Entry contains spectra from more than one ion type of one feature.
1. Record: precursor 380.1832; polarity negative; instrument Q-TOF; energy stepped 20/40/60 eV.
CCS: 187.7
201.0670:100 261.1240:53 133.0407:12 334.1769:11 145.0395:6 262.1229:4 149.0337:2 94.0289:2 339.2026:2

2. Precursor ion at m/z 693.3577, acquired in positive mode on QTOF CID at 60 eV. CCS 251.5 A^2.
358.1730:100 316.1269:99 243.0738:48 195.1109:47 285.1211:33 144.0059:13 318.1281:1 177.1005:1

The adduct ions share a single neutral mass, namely 335.1850 from 380.1832 as [M+HCOO]-; 335.1842 from 693.3577 as [2M+Na]+.
1. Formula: C17H25N3O4
2. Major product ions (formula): from the [M+HCOO]- precursor, 334.1769 C17H24N3O4-; 261.1240 C14H17N2O3-; 201.0670 C11H9N2O2-; 145.0395 C8H5N2O-; 133.0407 C7H5N2O-
3. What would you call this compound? 2-{3-hydroxy-1-[2-(propan-2-yloxy)pyridine-3-carbonyl]piperidin-3-yl}-N-methylacetamide
4. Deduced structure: CNC(=O)CC1(O)CCCN(C(=O)c2cccnc2OC(C)C)C1
